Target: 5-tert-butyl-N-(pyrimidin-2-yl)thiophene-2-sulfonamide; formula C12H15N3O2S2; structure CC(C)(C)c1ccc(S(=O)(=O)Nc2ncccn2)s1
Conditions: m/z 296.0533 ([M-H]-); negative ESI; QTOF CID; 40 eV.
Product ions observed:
BIG PEAKS [over 30%] at m/z 216.060 / 217.066 / 280.023 [C11H10N3O2S2-].
MID-SIZE PEAKS [5 to 30%] at m/z 92.026 [C4H2N3-] / 96.999 / 137.030 / 174.014 / 202.044 / 232.092 / 296.056 [C12H14N3O2S2-].
